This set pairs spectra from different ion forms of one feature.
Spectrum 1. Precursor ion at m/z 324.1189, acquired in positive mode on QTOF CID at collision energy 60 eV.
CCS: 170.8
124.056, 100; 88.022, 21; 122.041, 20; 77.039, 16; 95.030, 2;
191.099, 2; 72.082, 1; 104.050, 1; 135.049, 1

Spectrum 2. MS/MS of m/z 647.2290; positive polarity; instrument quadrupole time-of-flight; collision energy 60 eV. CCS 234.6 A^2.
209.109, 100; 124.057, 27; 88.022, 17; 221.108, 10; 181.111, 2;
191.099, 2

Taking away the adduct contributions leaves 323.1116 from 324.1189 as [M+H]+, 323.1109 from 647.2290 as [2M+H]+.
FORMULA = C15H18FN3O2S
FRAGMENTS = from the [2M+H]+ precursor, 221.108 C12H14FN2O+; 209.109 C11H14FN2O+; 88.022 C3H6NS+
SMILES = CN(C(=O)C1CSCN1)C1CCN(c2ccccc2F)C1=O
